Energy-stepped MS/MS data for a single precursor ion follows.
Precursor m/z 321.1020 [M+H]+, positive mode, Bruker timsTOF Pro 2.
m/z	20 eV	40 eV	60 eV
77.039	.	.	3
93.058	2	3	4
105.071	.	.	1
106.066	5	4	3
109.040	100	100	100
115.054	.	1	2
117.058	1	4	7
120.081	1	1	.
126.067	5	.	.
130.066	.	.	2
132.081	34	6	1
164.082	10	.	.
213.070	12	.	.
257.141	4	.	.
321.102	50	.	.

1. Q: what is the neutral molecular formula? C14H16N4O3S
2. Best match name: 1-(3-methyl-1H-pyrazole-5-carbonyl)-N-phenylazetidine-3-sulfonamide
3. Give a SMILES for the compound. Cc1cc(C(=O)N2CC(S(=O)(=O)Nc3ccccc3)C2)[nH]n1
